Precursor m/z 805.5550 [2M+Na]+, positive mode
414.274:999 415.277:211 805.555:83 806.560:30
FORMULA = C22H37N3O3
INSTRUMENT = Bruker timsTOF Pro 2
COLLISION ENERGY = 20 eV
CCS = 296.4
